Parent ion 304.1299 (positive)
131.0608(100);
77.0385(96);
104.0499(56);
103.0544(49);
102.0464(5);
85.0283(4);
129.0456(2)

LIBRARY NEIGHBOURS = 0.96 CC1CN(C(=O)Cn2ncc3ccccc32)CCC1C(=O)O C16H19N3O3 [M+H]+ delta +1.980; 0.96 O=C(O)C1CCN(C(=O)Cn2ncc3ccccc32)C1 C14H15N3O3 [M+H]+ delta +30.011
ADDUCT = [M+H]+
FORMULA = C15H17N3O4
DIAGNOSTIC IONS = 77.0385 = phenyl
SMILES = O=C(O)CC1CN(C(=O)Cn2ncc3ccccc32)CCO1
NAME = 2-{4-[2-(1H-indazol-1-yl)acetyl]morpholin-2-yl}acetic acid
INSTRUMENT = Bruker timsTOF Pro 2
COLLISION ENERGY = 60 eV
CCS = 167.0
